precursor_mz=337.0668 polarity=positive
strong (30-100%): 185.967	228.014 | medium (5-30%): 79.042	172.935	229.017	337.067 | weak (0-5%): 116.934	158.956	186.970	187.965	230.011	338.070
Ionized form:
[M+H]+
Formula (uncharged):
C14H17BrN4O
What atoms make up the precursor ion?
C14H18BrN4O+
Which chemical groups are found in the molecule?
amide; pyridine; pyrazole; aryl bromide
2D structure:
Cc1cc(N(C)C(=O)c2nn(C(C)C)cc2Br)ccn1
Substance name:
4-bromo-N-methyl-N-(2-methylpyridin-4-yl)-1-(propan-2-yl)-1H-pyrazole-3-carboxamide
Which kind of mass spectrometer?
Bruker timsTOF Pro 2
Collision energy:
stepped 20/40/60 eV
CCS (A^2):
174.2
